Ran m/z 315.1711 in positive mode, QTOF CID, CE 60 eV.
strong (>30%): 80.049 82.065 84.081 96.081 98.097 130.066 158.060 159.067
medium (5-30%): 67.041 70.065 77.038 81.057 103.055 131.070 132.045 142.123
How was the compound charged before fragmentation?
[M+H]+
Mass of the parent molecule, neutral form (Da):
314.1630
Precursor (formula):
C18H23N2O3+
For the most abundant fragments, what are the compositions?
158.060 C10H8NO+; 130.066 C9H8N+; 82.065 C5H8N+
What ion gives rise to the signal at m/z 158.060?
C10H8NO+
m/z 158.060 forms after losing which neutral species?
C8H15NO2
Diagnostic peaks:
84.081 = tetrahydropyridinium (piperidine type)
From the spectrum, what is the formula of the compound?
C18H22N2O3
double_bond_equivalents:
9
Notes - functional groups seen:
amide; benzene ring; pyridine; piperidine
Structure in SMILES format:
C1CC(OCC)CN(C(=O)Cn2ccc(=O)c3ccccc32)C1
